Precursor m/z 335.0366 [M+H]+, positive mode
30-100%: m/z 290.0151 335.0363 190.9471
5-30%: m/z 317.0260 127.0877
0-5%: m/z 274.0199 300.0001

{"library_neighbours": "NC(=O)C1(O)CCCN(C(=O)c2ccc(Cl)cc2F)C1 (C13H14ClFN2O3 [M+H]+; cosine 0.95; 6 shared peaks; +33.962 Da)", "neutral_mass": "334.0287", "formula": "C13H13Cl2FN2O3", "smiles": "NC(=O)C1(O)CCCN(C(=O)c2cc(F)c(Cl)cc2Cl)C1", "instrument": "Bruker timsTOF Pro 2", "collision_energy": "20 eV", "ccs": "167.8"}
